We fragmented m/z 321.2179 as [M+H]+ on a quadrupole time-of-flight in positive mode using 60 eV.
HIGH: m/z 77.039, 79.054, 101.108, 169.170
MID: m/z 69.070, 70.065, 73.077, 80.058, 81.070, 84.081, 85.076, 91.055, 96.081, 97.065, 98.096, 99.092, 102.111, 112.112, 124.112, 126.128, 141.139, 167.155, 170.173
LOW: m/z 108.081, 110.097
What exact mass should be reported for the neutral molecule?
320.2100
Ion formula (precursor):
C18H29N2O3+
Major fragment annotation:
169.170 C10H21N2+, 101.108 C5H13N2+, 84.081 C5H10N+, 79.054 C6H7+, 77.039 C6H5+
Identify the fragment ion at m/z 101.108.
C5H13N2+
Neutral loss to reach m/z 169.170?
C8H8O3
Which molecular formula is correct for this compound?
C18H28N2O3
Compute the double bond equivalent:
6
Substructure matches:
carboxylic acid, amide, tertiary amine
What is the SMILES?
O=C(O)C1(C(=O)N2CCCN(C3CCCC3)CC2)CC=CCC1
